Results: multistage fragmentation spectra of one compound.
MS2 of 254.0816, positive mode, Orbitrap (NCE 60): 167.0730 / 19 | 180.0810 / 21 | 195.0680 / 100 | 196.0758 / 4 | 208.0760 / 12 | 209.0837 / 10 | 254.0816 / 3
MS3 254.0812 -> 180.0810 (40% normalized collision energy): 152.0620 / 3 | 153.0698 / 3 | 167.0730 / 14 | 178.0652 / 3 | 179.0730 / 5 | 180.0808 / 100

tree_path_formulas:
C15H12NO3+ -(C2H2O3)-> C13H10N+
Question: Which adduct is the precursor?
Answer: [M+H]+
Question: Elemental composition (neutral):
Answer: C15H11NO3
Question: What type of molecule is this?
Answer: Quinolines and derivatives / Benzoquinolines
Question: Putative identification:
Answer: Cridanimod
Question: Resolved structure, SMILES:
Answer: O=C(O)Cn1c2ccccc2c(=O)c2ccccc21
